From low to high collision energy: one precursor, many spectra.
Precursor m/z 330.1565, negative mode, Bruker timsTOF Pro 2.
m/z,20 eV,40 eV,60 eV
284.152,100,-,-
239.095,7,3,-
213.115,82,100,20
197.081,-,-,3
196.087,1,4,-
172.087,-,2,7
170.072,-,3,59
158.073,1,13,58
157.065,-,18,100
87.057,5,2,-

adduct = [M+HCOO]-
fragments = 284.152 C15H18N5O-; 213.115 C12H13N4-; 170.072 C10H8N3-; 158.073 C9H8N3-
formula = C15H19N5O
smiles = CCNC(=O)NC1CCc2nnc(-c3ccccc3)n2C1
